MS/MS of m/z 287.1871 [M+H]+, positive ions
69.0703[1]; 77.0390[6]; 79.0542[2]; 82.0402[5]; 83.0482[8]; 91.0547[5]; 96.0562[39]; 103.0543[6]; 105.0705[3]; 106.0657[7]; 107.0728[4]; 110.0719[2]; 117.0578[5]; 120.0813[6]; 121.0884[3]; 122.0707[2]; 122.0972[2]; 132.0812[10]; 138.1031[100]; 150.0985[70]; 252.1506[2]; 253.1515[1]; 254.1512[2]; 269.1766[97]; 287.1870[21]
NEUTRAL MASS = 286.1794
FORMULA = C16H22N4O
FRAGMENTS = 269.1766 C16H21N4+; 138.1031 C7H12N3+; 96.0562 C4H6N3+
NEUTRAL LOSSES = H2O (water) to 269.1766
GROUPS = alcohol; aniline nitrogen; benzene ring
SMILES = Cc1ccc(CO)cc1NCc1nnc2n1CCCCC2
INSTRUMENT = Bruker timsTOF Pro 2
COLLISION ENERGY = 20/40/60 eV combined
CCS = 167.6
